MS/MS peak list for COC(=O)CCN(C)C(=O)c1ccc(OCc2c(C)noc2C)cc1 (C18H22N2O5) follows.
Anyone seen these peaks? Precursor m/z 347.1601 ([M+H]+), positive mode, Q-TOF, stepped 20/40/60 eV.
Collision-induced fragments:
dominant, 30-100%	121.0292 [C7H5O2+]
intermediate, 5-30%	93.0341 [C6H5O+], 110.0609 [C6H8NO+], 230.0817 [C13H12NO3+]
minor, 0-5%	68.0497 [C4H6N+], 347.1607 [C18H23N2O5+]
Collision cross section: 190.0
